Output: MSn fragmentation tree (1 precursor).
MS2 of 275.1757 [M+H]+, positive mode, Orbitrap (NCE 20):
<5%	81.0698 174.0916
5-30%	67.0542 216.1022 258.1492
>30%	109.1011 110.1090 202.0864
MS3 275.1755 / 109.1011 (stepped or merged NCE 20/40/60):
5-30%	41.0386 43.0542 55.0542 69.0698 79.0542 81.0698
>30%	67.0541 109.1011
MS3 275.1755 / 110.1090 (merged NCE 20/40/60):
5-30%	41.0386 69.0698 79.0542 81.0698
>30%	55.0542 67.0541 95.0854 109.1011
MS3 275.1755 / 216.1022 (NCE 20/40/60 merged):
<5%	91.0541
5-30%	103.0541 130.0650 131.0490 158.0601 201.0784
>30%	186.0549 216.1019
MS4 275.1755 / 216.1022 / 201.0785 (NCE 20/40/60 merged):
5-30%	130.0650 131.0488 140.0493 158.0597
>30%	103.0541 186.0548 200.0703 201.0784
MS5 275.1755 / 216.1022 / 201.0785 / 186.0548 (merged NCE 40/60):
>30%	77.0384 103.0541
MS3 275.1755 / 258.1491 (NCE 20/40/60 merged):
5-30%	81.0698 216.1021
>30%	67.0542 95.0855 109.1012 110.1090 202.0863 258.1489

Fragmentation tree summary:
C16H23N2O2+, minus C8H10N2O2 gives C8H13+
C16H23N2O2+, minus C8H9N2O2 gives C8H14+
C16H23N2O2+, minus C3H9N gives C13H14NO2+, minus CH3 gives C12H11NO2+, minus CH3 gives C11H8NO2+
C16H23N2O2+, minus H3N gives C16H20NO2+
{"formula": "C16H22N2O2", "smiles": "COc1cc(OC2C(C)(C)C(N)C2(C)C)ccc1C#N"}
